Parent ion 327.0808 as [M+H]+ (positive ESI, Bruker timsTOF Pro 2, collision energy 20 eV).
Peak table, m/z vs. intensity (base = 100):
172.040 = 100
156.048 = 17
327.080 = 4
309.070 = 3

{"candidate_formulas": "C13H17ClF2O5 (+0.8 ppm), C17H14N2O3S (+3.1 ppm), C14H18ClF3OS (+5.0 ppm), C10H17ClFN4O3P (+7.5 ppm); 86 CHNOPSFCl formulas within 10 ppm", "formula": "C17H14N2O3S", "fragments": "172.040 C10H6NO2+, 156.048 C7H10NOS+", "groups": "amide; benzene ring; pyridine", "smiles": "[nH]1cc(C(=O)Nc2cccc(S(C)=O)c2)c(=O)c2ccccc12"}
